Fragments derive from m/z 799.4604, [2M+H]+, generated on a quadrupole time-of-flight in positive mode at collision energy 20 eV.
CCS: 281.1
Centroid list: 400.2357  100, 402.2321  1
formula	C21H29N5O3
fragments	400.2357 C21H30N5O3+
